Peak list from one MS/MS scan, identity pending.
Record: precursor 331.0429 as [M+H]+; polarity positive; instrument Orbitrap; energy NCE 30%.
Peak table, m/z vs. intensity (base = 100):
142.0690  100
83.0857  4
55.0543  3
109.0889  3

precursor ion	C14H17Cl2N2OS+
fragments	142.0690 C7H12NS+, 83.0857 C6H11+, 55.0543 C4H7+
formula	C14H16Cl2N2OS
rdbe	7
groups	amide, benzene ring, aryl chloride
smiles	C1CCCCN(C(=S)NC(=O)c2ccc(Cl)cc2Cl)C1
